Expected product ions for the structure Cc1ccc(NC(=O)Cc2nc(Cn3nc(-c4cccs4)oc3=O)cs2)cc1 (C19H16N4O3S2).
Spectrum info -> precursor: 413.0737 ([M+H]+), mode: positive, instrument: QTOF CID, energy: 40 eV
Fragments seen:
278.0061 37
234.0155 29 C10H8N3S2+
153.0123 56 C6H5N2OS+
134.0607 34 C8H8NO+
125.0173 100 C5H5N2S+
113.0300 48 C5H7NS+
112.0221 24 C5H6NS+
108.0814 39 C7H10N+
Collision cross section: 203.9
